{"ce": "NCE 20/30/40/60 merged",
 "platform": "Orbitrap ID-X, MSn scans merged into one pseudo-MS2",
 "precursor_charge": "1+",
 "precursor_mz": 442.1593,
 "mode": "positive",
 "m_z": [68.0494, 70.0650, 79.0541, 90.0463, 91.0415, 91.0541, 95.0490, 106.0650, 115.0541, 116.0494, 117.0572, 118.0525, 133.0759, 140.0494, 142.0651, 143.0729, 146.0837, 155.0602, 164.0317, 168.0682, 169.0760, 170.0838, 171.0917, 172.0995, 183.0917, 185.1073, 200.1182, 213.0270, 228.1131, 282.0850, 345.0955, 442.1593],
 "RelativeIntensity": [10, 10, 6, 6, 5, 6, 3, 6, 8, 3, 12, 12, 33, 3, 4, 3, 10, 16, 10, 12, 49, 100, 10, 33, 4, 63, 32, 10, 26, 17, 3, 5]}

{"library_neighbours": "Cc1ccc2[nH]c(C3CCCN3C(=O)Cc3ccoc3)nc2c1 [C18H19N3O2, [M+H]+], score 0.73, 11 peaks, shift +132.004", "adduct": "[M+H]+", "formula": "C21H18F3N7O", "fragments": "185.1073 C12H13N2+; 169.0760 C11H9N2+; 133.0759 C8H9N2+", "smiles": "Cc1ccc2nc(C3CCCN3C(=O)c3cn(-c4ccc(C(F)(F)F)cn4)nn3)[nH]c2c1"}
